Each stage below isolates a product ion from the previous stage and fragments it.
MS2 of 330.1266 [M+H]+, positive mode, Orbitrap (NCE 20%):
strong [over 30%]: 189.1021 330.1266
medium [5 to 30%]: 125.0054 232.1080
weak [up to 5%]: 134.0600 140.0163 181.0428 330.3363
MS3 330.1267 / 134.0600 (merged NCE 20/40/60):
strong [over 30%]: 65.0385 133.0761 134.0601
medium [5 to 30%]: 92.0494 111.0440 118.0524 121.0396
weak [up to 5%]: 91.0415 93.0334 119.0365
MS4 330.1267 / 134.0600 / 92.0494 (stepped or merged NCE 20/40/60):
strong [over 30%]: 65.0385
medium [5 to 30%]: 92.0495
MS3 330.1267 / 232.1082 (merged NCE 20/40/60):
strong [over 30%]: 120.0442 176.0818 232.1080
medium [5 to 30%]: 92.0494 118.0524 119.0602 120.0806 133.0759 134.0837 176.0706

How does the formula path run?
C17H20N3O2S+, minus C9H12N2OS gives C8H8NO+, minus C2H2O gives C6H6N+
C17H20N3O2S+, minus C5H6S gives C12H14N3O2+
Best-fit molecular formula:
C17H19N3O2S
Proposed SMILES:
CCC(=O)Nc1ccc(C(C)=NNC(=O)c2ccc(C)s2)cc1
